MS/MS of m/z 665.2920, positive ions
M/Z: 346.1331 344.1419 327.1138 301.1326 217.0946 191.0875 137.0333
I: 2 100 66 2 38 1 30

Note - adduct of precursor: [2M+Na]+. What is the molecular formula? C16H23N3O2S. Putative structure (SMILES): CC(NCC1(Sc2ccccc2)CCCC1)C(=O)NC(N)=O. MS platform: Bruker timsTOF Pro 2. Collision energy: 40 eV. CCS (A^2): 272.6.
